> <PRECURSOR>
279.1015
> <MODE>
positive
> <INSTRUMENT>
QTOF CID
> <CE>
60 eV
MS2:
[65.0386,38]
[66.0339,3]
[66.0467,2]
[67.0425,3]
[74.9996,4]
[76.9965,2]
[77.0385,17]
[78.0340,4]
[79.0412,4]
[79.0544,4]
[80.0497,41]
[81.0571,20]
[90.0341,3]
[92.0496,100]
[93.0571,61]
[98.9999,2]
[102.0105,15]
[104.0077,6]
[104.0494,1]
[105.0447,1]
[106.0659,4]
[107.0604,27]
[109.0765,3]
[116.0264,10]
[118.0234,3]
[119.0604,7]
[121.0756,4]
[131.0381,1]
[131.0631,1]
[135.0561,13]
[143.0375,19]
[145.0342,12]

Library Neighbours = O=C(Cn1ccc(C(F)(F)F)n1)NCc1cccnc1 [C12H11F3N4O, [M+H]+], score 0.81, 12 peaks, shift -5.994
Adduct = [M+H]+
Candidate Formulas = C11H14N6OS (-2.7 ppm), C13H15ClN4O (+2.8 ppm), C15H15FO4 (-4.4 ppm), C12H19ClO5 (+7.6 ppm); 34 CHNOPSFCl formulas within 10 ppm
Formula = C13H15ClN4O
Smiles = Cc1nn(CC(=O)NCc2cccnc2)c(C)c1Cl
Name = 2-(4-chloro-3,5-dimethyl-1H-pyrazol-1-yl)-N-[(pyridin-3-yl)methyl]acetamide
